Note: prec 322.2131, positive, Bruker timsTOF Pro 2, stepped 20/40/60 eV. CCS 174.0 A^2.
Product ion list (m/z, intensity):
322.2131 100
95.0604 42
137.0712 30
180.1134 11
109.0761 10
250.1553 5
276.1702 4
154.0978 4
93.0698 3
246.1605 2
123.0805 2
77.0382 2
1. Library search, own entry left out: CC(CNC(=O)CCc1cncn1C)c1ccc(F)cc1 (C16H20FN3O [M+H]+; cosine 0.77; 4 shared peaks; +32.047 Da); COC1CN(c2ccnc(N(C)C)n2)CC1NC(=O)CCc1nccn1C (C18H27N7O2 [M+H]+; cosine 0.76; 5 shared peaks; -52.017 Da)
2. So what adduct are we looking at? [M+H]+
3. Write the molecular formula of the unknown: C17H27N3O3
4. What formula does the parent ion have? C17H28N3O3+
5. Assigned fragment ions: 180.1134 C9H14N3O+; 137.0712 C7H9N2O+; 95.0604 C5H7N2+
6. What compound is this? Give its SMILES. CCOC1CC(NC(=O)CCc2cncn2C)C12CCOCC2
